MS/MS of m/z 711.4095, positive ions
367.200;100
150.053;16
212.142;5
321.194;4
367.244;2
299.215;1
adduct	[2M+Na]+
neutral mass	344.2100
formula	C20H28N2O3
rdbe	8
smiles	O=C(CN1CCCC1C(=O)O)NCC1(c2ccccc2)CCCCC1
name	(2R)-1-({[(1-phenylcyclohexyl)methyl]carbamoyl}methyl)pyrrolidine-2-carboxylic acid
instrument	Bruker timsTOF Pro 2
collision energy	60 eV
ccs	270.9
